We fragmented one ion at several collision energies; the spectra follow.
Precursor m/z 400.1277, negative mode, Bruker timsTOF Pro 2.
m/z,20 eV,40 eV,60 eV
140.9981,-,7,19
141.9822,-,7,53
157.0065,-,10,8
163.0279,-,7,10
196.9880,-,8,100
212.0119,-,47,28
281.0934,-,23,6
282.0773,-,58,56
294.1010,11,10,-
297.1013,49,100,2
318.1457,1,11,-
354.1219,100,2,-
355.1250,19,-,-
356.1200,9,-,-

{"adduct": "[M+HCOO]-", "fragments": "354.1219 C16H21ClN3O4-, 318.1457 C16H20N3O4-, 297.1013 C14H18ClN2O3-, 294.1010 C14H17ClN3O2-, 212.0119 C9H7ClNO3-, 157.0065 C7H6ClO2-", "formula": "C16H22ClN3O4", "smiles": "COc1cc(C(=O)N2CCCCC2CN)cc(Cl)c1OCC(N)=O", "name": "2-{4-[2-(aminomethyl)piperidine-1-carbonyl]-2-chloro-6-methoxyphenoxy}acetamide"}
